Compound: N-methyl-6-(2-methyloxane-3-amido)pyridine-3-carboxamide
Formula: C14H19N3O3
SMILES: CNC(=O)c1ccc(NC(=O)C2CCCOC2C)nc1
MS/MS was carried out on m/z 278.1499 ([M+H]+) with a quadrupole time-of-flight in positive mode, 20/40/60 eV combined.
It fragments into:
152.0828	100	C7H10N3O+
278.1503	77	C14H20N3O3+
178.0620	60	C8H8N3O2+
99.0811	14	C6H11O+
78.0342	12	C5H4N+
135.0563	11	C7H7N2O+
121.0404	11	C6H5N2O+
260.1403	7	C14H18N3O2+
95.0611	5	C5H7N2+
93.0454	5	C5H5N2+
127.0763	5	C7H11O2+
81.0703	4	C6H9+
123.0563	4	C6H7N2O+
216.1135	3	C12H14N3O+
149.0353	3	C7H5N2O2+
CCS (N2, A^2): 167.5
